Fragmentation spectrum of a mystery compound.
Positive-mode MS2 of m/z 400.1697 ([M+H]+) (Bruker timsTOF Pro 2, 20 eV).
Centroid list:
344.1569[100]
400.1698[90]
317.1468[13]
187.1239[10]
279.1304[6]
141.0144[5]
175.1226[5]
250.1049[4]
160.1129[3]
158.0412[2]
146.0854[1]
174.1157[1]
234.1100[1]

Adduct [M+H]+ -> M = 400.1697 - 1.0073 = 399.1624 Da
formula_candidates=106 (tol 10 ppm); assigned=C19H19F2N7O; error=+1.3 ppm; rdbe=13
Identify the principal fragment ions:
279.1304 C15H17F2N2O+, loss of C4H3N5
250.1049 C14H14F2NO+, loss of C5H6N6
141.0144 C7H3F2O+, loss of C12H17N7
The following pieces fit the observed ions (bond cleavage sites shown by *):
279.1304 *N1CC2CCCC2(CNC(=O)c2c(F)cccc2F)C1
141.0144 *C(=O)c1c(F)cccc1F
These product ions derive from O=C(NCC12CCCC1CN(c1ccc3nnnn3n1)C2)c1c(F)cccc1F, molecular formula C19H19F2N7O.
